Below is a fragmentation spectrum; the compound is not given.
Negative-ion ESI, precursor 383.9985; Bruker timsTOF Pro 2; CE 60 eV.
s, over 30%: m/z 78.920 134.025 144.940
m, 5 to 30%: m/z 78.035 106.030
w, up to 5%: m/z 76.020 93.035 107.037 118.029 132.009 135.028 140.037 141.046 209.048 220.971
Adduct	[M-H]-
Diagnostic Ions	78.920 = bromide
Formula	C17H12BrN3O3
Groups	amide, benzene ring, pyrazole, aryl bromide
Smiles	O=C(Nc1ccc2c(c1)OCO2)c1cccc(-n2cc(Br)cn2)c1
